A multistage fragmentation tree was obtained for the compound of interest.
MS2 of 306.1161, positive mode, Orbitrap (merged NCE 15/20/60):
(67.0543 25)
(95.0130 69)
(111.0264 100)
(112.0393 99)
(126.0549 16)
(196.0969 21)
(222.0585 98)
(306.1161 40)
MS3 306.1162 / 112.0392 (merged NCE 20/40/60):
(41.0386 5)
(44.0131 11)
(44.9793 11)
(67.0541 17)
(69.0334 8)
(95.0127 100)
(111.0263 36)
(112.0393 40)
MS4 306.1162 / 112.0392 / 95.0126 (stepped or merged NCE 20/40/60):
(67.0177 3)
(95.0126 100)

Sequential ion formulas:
C16H20NO3S+, minus C11H14OS gives C5H6NO2+, minus H3N gives C5H3O2+
Q: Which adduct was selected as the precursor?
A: [M+H]+
Q: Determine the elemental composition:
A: C16H19NO3S
Q: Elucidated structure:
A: O=C(c1ccco1)N(CCc1cccs1)C1CCOCC1
